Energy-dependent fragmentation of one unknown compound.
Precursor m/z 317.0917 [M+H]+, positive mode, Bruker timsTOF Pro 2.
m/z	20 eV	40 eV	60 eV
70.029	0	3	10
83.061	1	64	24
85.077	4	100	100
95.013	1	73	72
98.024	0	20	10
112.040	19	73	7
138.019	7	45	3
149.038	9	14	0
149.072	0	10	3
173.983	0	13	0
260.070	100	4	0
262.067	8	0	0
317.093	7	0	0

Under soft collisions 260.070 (C9H14N3O4S+) leads; under hard collisions 85.077 (C4H9N2+) leads.
Which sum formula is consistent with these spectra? C11H16N4O5S. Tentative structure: CNC(=O)N1CCN(S(=O)(=O)c2ccc(C(N)=O)o2)CC1. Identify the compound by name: 4-[(5-carbamoylfuran-2-yl)sulfonyl]-N-methylpiperazine-1-carboxamide.
